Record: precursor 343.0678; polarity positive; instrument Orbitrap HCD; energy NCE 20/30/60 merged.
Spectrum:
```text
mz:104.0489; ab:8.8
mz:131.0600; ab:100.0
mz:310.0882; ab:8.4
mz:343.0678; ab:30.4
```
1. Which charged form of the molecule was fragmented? [M+H]+
2. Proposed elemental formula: C16H14N4OS2
3. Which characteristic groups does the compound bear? thioether; benzene ring; thiophene; imidazole; pyrimidine
4. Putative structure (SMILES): Cc1cc2c(=O)n(C)c(SCc3nc4ccccc4[nH]3)nc2s1
